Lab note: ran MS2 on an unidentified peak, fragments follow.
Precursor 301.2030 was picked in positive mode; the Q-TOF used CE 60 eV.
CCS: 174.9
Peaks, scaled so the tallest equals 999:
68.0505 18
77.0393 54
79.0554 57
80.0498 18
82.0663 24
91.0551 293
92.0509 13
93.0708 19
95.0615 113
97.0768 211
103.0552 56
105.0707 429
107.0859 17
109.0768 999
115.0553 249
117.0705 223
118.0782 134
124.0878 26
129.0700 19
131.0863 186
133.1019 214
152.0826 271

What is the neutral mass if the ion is [M+H]+? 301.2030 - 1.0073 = 300.1957 Da.
A 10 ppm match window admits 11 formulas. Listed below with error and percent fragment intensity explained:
C14H25FN4O2 -1.4 ppm, 80%
C17H24N4O +2.4 ppm, 100%
C10H21FN10 +7.5 ppm, 85%
C14H28N4OS -8.9 ppm, 80%
Assigning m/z 152.0826 as C7H10N3O+ works for C17H24N4O; the same peak has no subformula in C10H21FN10.
On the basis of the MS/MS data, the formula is C17H24N4O (+2.4 ppm; 8 rings and double bonds).
Reading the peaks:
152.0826 C7H10N3O+, loss of C10H15N
115.0553 C9H7+, loss of C8H18N4O
109.0768 C6H9N2+, loss of C11H16N2O
105.0707 C8H9+, loss of C9H16N4O
91.0551 C7H7+, loss of C10H18N4O; benzyl/tropylium
Matched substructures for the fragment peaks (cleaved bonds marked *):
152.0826 *C(=O)NCc1cc(C)nn1C
109.0768 *Cc1cc(C)nn1C
105.0707 *c1cccc(C)c1C
Verdict: 3-[(1,3-dimethyl-1H-pyrazol-5-yl)methyl]-1-[1-(2,3-dimethylphenyl)ethyl]urea, formula C17H24N4O, SMILES Cc1cc(CNC(=O)NC(C)c2cccc(C)c2C)n(C)n1.
